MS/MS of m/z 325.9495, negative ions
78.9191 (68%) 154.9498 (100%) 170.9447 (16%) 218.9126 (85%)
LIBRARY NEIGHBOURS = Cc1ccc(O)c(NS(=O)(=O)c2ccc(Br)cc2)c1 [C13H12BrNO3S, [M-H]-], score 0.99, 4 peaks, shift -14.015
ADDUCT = [M-H]-
FORMULA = C12H10BrNO3S
FRAGMENTS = 218.9126 C6H4BrO2S-, 154.9498 C6H4Br-, 78.9191 Br-
RDBE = 8
SMILES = O=S(=O)(Nc1ccccc1O)c1ccc(Br)cc1
INSTRUMENT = Bruker timsTOF Pro 2
COLLISION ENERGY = 40 eV
CCS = 159.6
